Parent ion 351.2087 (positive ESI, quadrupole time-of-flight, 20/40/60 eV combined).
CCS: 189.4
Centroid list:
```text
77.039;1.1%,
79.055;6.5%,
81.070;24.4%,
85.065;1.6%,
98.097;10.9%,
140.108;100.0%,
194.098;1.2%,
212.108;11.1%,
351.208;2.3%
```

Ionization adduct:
[M+H]+
State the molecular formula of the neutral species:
C19H27FN2O3
2D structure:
CC(=O)NC1CCC(Nc2cc(F)ccc2OCC2CCCO2)CC1
